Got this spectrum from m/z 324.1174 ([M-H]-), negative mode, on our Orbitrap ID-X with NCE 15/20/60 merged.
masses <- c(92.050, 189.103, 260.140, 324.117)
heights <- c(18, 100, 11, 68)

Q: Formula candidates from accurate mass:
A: C18H19N3OS (-0.6 ppm), C10H21ClFN7S (-1.5 ppm), C15H20FN3O2S (-4.2 ppm); 22 CHNOPSFCl formulas within 5 ppm
Q: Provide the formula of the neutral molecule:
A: C18H19N3OS
Q: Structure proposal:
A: O=C(c1ccc(NC(=S)Nc2ccccc2)cc1)N1CCCC1
